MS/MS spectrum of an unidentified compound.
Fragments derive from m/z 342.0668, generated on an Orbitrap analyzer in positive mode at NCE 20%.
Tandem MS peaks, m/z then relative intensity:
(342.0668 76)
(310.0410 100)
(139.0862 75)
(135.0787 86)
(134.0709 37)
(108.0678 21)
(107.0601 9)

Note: [M+H]+ assumed; M = 342.0668 - 1.0073 = 341.0595 Da.
Taking C14H16ClN3O3S from the 56 candidates at 5 ppm (-1.7 ppm error, RDBE 8).
Can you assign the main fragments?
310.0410 C13H13ClN3O2S+, loss of methanol (CH4O)
139.0862 C7H11N2O+, loss of C7H6ClNO2S
135.0787 C7H9N3+, loss of C7H8ClO3S
134.0709 C7H8N3+, loss of C7H9ClO3S
108.0678 C6H8N2+, loss of C8H9ClNO3S
107.0601 C6H7N2+, loss of C8H10ClNO3S
It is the C14H16ClN3O3S compound drawn as COC1(c2nccn2C)CN(S(=O)(=O)c2cccc(Cl)c2)C1.
